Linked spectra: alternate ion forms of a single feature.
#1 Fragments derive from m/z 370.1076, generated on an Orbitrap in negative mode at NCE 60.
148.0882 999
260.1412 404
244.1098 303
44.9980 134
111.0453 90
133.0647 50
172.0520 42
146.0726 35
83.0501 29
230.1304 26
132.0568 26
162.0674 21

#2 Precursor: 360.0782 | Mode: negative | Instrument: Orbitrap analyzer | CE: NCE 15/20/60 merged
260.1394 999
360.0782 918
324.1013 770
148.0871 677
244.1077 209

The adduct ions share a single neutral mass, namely 325.1094 from 370.1076 as [M+HCOO]-; 325.1088 from 360.0782 as [M+Cl]-.
Formula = C14H19N3O4S
Fragments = from the [M+HCOO]- precursor, 260.1412 C14H18N3O2-; 244.1098 C13H14N3O2-; 148.0882 C8H10N3-; 146.0726 C8H8N3-; 111.0453 C6H7O2-
Smiles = CN1c2ccc(NC(=O)C3CCOCC3)cc2N(C)S1(=O)=O
